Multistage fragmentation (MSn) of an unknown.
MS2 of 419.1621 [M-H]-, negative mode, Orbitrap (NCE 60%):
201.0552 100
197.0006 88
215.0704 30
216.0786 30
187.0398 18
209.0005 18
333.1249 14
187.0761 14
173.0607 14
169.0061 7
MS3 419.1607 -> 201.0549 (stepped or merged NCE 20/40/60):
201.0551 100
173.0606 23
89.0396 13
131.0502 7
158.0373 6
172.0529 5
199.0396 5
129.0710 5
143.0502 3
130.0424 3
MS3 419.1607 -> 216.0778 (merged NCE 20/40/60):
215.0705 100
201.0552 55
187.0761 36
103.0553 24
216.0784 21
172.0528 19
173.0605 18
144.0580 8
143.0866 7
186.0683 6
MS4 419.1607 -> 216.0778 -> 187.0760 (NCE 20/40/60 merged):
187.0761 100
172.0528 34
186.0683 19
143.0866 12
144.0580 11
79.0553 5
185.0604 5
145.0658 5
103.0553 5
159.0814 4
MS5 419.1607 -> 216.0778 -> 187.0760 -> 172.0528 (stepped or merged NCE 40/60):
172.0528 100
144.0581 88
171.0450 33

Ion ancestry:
C23H28ClO5- -(C11H19ClO2)-> C12H9O3-
C23H28ClO5- -(C10H16ClO2)-> C13H12O3- -(CHO)-> C12H11O2- -(CH3)-> C11H8O2-
- Which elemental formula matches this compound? C23H29ClO5
- Known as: Ascofuranone
- Proposed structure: CC(=CCc1c(O)c(Cl)c(C)c(C=O)c1O)CCC=C(C)C1CC(=O)C(C)(C)O1
- Name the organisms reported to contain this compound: Septoria viciae, Ascochyta viciae, Acremonium egyptiacum
